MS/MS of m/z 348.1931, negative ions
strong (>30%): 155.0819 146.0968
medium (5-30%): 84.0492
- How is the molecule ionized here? [M+HCOO]-
- Which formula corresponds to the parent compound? C17H25N3O2
- Write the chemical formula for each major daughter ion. 155.0819 C7H11N2O2-; 146.0968 C10H12N-
- Translate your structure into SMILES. CCNC(=O)CNC(=O)CCN1c2ccccc2CCC1C
- Instrument: Bruker timsTOF Pro 2
- Energy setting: 40 eV
- CCS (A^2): 186.5
